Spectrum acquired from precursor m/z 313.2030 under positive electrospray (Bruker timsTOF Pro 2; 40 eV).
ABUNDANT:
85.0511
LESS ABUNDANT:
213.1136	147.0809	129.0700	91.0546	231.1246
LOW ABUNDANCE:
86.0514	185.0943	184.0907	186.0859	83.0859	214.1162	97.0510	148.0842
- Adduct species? [M+H]+
- Identify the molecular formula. C18H24N4O
- 2D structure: O=C(CCCc1ccccc1)Nc1ncn(C2CCCCC2)n1
